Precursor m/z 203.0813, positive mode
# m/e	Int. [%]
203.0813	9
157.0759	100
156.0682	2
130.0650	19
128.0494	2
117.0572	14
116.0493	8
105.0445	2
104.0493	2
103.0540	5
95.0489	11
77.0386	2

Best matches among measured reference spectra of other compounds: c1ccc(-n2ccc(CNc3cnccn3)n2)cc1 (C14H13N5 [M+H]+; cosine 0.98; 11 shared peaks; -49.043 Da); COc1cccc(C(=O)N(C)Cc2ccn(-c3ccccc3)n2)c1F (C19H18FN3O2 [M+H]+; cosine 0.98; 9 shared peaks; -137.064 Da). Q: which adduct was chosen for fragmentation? [M+H]+. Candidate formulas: C11H10N2O2 (-1.0 ppm), C8H14ClF3 (+2.0 ppm), C6H11ClN6 (+3.2 ppm). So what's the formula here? C11H10N2O2. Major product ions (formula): 157.0759 C10H9N2+. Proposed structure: O=C(O)Cc1ccn(-c2ccccc2)n1. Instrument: Orbitrap ID-X. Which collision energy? NCE 20/30/60 merged.
